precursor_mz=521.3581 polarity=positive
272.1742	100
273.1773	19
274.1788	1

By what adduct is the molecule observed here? [2M+Na]+. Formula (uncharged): C14H23N3O. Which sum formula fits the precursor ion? C28H46N6NaO2+. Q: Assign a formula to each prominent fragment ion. 272.1742 C14H23N3NaO+. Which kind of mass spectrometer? Bruker timsTOF Pro 2. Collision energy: stepped 20/40/60 eV. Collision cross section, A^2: 236.3.
